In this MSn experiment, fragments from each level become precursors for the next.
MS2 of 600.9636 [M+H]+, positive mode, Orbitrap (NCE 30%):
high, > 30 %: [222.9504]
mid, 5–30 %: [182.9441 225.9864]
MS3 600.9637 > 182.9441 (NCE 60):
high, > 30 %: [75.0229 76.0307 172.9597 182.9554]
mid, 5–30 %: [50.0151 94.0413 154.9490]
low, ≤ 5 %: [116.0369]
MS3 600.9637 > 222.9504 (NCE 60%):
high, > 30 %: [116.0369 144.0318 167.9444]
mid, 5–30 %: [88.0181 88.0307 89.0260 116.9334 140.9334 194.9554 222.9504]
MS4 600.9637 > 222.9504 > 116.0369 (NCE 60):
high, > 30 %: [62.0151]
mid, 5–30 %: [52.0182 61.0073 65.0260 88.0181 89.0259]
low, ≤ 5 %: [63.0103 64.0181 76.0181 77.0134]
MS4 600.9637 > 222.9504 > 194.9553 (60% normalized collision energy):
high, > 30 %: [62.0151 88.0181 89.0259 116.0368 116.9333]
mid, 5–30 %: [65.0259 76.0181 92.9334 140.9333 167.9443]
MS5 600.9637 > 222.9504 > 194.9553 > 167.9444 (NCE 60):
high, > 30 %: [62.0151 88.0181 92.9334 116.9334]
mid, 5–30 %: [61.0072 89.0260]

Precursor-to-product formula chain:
C25H20Br2ClN4O2+ -(C18H16BrClN4O)-> C7H4BrO+
C25H20Br2ClN4O2+ -(C17H16BrClN2O)-> C8H4BrN2O+ -(CBrO)-> C7H4N2+
C25H20Br2ClN4O2+ -(C17H16BrClN2O)-> C8H4BrN2O+ -(CO)-> C7H4BrN2+ -(CHN)-> C6H3BrN+
FORMULA: C25H19Br2ClN4O2
SMILES: O=C(c1cnn2cc(Br)ccc12)N1CCN(C(=O)c2ccc(Br)cc2)C(c2ccc(Cl)cc2)C1
NAME: eIF4A3-IN-2
